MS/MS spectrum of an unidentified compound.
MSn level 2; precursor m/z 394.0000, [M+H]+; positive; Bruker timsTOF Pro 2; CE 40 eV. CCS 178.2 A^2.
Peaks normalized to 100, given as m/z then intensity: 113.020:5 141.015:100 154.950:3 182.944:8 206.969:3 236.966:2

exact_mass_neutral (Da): 392.9924. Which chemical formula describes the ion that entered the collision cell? C16H11BrF2N3O2+. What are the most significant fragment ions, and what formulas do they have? 141.015 C7H3F2O+, 113.020 C6H3F2+. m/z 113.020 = C6H3F2+. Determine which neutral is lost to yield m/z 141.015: C9H8BrN3O. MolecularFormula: C16H10BrF2N3O2. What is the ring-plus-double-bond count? 12. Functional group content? amide; benzene ring; aryl fluoride; aryl bromide. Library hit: N-{[5-(3-bromophenyl)-1,2,4-oxadiazol-3-yl]methyl}-2,6-difluorobenzamide. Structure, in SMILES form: O=C(NCc1noc(-c2cccc(Br)c2)n1)c1c(F)cccc1F.
